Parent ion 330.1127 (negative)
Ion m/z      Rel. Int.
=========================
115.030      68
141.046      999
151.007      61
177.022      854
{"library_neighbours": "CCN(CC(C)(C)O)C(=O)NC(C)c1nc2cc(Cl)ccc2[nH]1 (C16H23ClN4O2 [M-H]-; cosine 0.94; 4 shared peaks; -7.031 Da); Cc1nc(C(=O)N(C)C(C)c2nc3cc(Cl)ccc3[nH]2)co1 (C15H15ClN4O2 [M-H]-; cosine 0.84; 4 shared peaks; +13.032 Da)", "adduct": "[M-H]-", "candidate_formulas": "C16H18ClN5O (0.0 ppm), C12H27FNO2PS2 (-1.5 ppm), C19H16F3NO (+4.8 ppm), C16H20F3NOS (-5.4 ppm), C18H18FNO4 (-6.1 ppm); 59 CHNOPSFCl formulas within 10 ppm", "formula": "C16H18ClN5O", "smiles": "CC(NC(=O)c1ccnn1C(C)C)c1nc2cc(Cl)ccc2[nH]1", "instrument": "Bruker timsTOF Pro 2", "collision_energy": "60 eV", "ccs": "195.0"}
